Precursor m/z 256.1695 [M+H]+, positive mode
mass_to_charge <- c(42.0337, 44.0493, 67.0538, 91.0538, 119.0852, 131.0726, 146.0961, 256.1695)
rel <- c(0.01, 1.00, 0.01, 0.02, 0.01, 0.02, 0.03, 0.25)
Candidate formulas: C17H21NO (-0.4 ppm), C7H19F2N7O (+1.2 ppm), C9H23ClFN5 (-1.5 ppm), C12H21F4N (+4.7 ppm), C14H22FNO2 (-4.8 ppm)
Candidate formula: C17H21NO
MS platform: Orbitrap ID-X
Collision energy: stepped or merged NCE 20/30/45/60
